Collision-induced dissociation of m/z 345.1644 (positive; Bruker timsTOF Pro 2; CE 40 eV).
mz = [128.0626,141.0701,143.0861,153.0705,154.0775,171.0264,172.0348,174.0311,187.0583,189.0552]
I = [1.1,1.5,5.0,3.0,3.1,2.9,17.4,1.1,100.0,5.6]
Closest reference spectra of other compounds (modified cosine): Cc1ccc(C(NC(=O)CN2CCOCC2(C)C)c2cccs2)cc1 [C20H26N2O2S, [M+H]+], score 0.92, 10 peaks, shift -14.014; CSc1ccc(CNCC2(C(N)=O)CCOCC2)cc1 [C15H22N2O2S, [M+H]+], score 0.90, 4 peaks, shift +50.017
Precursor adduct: [M+H]+
Formula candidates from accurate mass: C15H27ClF2O4 (+1.5 ppm), C19H24N2O2S (+3.7 ppm), C11H21ClN10O (-5.0 ppm), C18H23F3O3 (-8.2 ppm), C21H25ClO2 (+8.2 ppm); 61 CHNOPSFCl formulas within 10 ppm
What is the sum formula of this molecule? C19H24N2O2S
Which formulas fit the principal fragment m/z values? 187.0583 C12H11S+, 172.0348 C11H8S+
Translate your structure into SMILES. Cc1ccc(C(NC(=O)CN2CCOC(C)C2)c2cccs2)cc1
